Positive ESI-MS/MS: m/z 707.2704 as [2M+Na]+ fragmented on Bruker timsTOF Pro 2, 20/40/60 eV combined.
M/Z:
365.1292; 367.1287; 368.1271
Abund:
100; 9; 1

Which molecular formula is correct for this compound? C19H22N2O2S. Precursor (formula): C38H44N4NaO4S2+.
